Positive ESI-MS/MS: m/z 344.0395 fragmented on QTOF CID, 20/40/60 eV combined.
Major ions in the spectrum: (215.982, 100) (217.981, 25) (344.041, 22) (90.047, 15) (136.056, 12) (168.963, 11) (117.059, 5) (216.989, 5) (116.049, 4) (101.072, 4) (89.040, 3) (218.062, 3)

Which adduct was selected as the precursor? [M+H]+. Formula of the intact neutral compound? C13H15BrFN3O2. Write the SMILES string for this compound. Cc1c(Br)ccc(NCC(=O)N2CCNC(=O)C2)c1F.
